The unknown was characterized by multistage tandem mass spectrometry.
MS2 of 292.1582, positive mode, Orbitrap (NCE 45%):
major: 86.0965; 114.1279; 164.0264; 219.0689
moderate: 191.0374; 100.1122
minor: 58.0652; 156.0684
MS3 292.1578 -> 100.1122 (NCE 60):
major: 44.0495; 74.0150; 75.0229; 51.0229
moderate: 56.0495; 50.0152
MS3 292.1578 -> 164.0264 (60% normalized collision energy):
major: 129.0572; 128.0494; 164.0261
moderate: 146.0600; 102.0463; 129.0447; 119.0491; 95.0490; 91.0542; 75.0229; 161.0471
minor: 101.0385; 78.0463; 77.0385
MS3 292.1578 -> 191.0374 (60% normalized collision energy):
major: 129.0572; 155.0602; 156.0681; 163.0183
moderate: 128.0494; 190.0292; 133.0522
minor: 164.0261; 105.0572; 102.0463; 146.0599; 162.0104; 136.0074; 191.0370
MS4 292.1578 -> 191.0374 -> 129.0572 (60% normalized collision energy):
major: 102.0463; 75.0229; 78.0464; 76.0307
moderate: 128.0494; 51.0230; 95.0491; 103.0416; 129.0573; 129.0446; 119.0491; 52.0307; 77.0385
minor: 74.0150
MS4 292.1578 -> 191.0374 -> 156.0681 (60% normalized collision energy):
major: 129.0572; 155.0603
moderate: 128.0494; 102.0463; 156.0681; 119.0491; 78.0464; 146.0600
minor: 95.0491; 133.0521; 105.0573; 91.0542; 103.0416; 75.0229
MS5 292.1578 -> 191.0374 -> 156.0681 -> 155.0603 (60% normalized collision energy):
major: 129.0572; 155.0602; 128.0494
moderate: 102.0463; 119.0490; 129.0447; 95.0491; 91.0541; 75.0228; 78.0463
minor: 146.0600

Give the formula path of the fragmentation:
C16H23ClN3+ -(C10H9ClN2)-> C6H14N+
C16H23ClN3+ -(C7H16N2)-> C9H7ClN+
C16H23ClN3+ -(C6H15N)-> C10H8ClN2+ -(CHClN)-> C9H7N+
C16H23ClN3+ -(C6H15N)-> C10H8ClN2+ -(Cl)-> C10H8N2+ -(H)-> C10H7N2+
1. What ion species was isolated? [M+H]+
2. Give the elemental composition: C16H22ClN3
3. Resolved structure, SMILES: CCN(CC)CCCNc1ccnc2cc(Cl)ccc12
4. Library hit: AQ-13 free base
